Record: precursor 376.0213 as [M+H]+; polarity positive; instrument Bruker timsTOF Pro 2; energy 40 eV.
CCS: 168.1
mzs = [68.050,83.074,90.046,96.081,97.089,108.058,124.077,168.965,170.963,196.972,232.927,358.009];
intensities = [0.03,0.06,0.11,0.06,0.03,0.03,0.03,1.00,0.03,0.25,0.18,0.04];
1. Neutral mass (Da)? 375.0140
2. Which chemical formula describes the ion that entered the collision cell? C14H19BrNO4S+
3. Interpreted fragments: 358.009 C14H17BrNO3S+, 232.927 C7H6BrO2S+, 168.965 C7H6Br+, 124.077 C7H10NO+, 96.081 C6H10N+, 90.046 C7H6+, 83.074 C5H9N+, 68.050 C4H6N+
4. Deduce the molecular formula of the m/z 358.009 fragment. C14H17BrNO3S+
5. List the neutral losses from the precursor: H2O (water) to 358.009
6. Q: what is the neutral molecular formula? C14H18BrNO4S
7. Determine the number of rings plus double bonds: 6
8. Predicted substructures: carboxylic acid; sulfonamide; benzene ring; piperidine; aryl bromide
9. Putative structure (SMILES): c1(Br)ccc(C)cc1S(=O)(=O)N1CCCC(CC(=O)O)C1
10. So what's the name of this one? 2-[1-(2-bromo-5-methylbenzenesulfonyl)piperidin-3-yl]acetic acid
